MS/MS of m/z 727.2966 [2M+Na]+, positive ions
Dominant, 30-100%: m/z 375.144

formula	C19H20N4O3
rdbe	12
instrument	Bruker timsTOF Pro 2
collision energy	stepped 20/40/60 eV
ccs	272.9
